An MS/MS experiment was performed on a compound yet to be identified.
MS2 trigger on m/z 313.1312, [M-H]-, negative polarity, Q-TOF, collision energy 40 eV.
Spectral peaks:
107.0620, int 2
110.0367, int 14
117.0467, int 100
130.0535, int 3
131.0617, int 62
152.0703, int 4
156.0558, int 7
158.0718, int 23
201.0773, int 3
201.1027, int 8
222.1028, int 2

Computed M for [M-H]-: 313.1312 + 1.0073 = 314.1385
Mass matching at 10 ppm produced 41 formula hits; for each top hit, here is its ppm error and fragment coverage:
C16H18N4O3 +1.9 ppm, 100%
C14H23N2O4P -3.4 ppm, 100%
C10H19N8O2P +5.2 ppm, 100%
C16H18F4N2 -6.8 ppm, 100%
Tie-break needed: C16H18N4O3 = C16H18F4N2 on fragment coverage. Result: C16H18N4O3 (+1.9 ppm, RDBE 10).
Formulas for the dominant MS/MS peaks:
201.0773 C10H9N4O-, loss of C6H8O2
158.0718 C9H8N3-, loss of C7H9NO3
156.0558 C9H6N3-, loss of C7H11NO3
110.0367 C4H4N3O-, loss of C12H13NO2
Fragment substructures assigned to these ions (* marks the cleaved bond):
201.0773 *Nc1ccccc1-n1ccc(C(N)=O)n1
158.0718 *Nc1ccccc1-n1ccc(*)n1
156.0558 *Nc1ccccc1-n1ccc(*)n1
110.0367 *n1ccc(C(N)=O)n1
It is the C16H18N4O3 compound drawn as NC(=O)c1ccn(-c2ccccc2NC(=O)C2CCOCC2)n1.
